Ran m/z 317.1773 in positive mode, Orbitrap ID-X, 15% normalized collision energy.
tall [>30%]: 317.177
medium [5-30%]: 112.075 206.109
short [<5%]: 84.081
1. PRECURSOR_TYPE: [M+H]+
2. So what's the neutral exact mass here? 316.1699
3. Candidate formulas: C17H21FN4O (+0.3 ppm), C14H22F2N4O2 (-3.3 ppm), C16H25FO5 (+4.5 ppm); 12 CHNOPSFCl formulas within 5 ppm
4. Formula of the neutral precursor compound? C17H21FN4O
5. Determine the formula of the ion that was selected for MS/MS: C17H22FN4O+
6. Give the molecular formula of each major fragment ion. 206.109 C11H13FN3+, 112.075 C6H10NO+
7. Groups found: amide; tertiary amine; benzene ring; pyrrolidine; pyrazole; aryl fluoride
8. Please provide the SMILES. Cc1cc(C)n(-c2ccc(NC(=O)C3CCN(C)C3)cc2F)n1
